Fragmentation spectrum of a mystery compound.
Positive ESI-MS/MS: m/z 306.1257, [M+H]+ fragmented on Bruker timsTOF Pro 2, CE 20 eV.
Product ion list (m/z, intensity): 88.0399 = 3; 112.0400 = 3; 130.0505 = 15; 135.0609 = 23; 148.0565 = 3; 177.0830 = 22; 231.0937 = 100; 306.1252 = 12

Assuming [M+H]+, what neutral mass results? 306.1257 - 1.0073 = 305.1184 Da.
10 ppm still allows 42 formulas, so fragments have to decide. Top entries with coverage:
C15H16FN3O3 +2.8 ppm, 100%
C8H13F2N9O2 +7.9 ppm, 100%
C10H19N5O4S +8.7 ppm, 100%
Explained-intensity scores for C15H16FN3O3 and C8H13F2N9O2 are indistinguishable; the molecular formula is C15H16FN3O3 (+2.8 ppm, RDBE 9).
Can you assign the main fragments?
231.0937 C13H12FN2O+, loss of C2H5NO2
177.0830 C10H10FN2+, loss of C5H7NO3
135.0609 C9H8F+, loss of C6H9N3O3
Assigned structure O=C(CO)NCCc1nc(C2(c3ccccc3F)CC2)no1; molecular formula C15H16FN3O3.
